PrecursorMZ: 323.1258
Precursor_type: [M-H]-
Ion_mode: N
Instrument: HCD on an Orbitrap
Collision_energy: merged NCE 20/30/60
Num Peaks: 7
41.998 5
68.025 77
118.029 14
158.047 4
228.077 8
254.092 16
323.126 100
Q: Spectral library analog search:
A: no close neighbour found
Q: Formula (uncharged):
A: C16H16N6O2
Q: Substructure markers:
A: 41.998 = cyanate
Q: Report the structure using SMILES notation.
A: COc1ccccc1-c1cc(C(=O)N2CC(n3nccn3)C2)[nH]n1
